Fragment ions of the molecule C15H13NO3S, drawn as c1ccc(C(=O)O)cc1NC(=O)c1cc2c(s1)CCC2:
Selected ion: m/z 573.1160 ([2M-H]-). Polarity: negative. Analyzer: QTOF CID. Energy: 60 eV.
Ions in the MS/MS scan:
≤ 5 % at m/z 149.0068 [C8H5OS-].
5–30 % at m/z 118.0295 [C7H4NO-] 92.0506 [C6H6N-] 166.0334 [C8H8NOS-].
> 30 % at m/z 242.0644 [C14H12NOS-] 286.0540 [C15H12NO3S-] 123.0268 [C7H7S-] 162.0195 [C8H4NO3-].
